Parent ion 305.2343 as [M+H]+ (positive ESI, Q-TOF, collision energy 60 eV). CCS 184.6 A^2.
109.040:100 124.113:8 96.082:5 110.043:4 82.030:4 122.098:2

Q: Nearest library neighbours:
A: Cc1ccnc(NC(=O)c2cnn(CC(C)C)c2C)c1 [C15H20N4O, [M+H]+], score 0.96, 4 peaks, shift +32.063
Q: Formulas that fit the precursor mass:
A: C14H29FN4O2 (-1.4 ppm), C17H28N4O (+2.3 ppm), C15H33N2O2P (-3.1 ppm), C16H33ClN2O (-3.7 ppm), C10H25FN10 (+7.4 ppm); 8 CHNOPSFCl formulas within 10 ppm
Q: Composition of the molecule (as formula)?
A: C17H28N4O
Q: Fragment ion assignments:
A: 124.113 C8H14N+; 109.040 C5H5N2O+; 96.082 C6H10N+; 82.030 C4H4NO+
Q: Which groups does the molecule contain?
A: amide; tertiary amine; piperidine; pyrrolidine; pyrazole
Q: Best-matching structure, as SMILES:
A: Cc1c(C(=O)NC2CCN3CCCCC23)cnn1C(C)(C)C
